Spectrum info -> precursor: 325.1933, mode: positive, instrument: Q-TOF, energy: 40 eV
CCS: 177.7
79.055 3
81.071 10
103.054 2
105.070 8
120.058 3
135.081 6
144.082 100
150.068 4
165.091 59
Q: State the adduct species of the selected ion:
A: [M+H]+
Q: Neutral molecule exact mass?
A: 324.1849
Q: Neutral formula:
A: C17H25FN2O3
Q: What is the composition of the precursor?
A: C17H26FN2O3+
Q: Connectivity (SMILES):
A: COc1ccc(C(C)NC(=O)N2CCCC(C)(F)C2)c(OC)c1
Q: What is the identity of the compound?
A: N-[(1R)-1-(2,4-dimethoxyphenyl)ethyl]-3-fluoro-3-methylpiperidine-1-carboxamide
